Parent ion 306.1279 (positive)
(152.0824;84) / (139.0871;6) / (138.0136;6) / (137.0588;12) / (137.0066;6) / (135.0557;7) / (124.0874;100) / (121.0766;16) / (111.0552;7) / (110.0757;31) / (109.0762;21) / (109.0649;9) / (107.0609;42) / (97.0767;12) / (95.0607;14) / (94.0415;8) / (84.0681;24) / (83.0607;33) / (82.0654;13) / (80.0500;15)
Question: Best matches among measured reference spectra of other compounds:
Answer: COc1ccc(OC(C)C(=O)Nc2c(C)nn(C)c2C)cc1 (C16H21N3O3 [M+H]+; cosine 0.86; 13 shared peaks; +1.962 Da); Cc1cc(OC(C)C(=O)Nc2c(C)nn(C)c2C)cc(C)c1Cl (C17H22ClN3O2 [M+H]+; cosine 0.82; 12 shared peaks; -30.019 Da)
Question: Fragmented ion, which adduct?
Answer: [M+H]+
Question: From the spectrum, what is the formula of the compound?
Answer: C15H19N3O2S
Question: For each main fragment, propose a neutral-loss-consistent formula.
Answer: 152.0824 C7H10N3O+, 124.0874 C6H10N3+, 109.0762 C6H9N2+, 107.0609 C6H7N2+, 80.0500 C5H6N+
Question: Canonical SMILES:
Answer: c1(C)nn(C)c(C)c1NC(=O)CSc1ccc(OC)cc1
Question: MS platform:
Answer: Bruker timsTOF Pro 2
Question: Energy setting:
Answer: 60 eV
Question: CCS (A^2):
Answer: 175.0
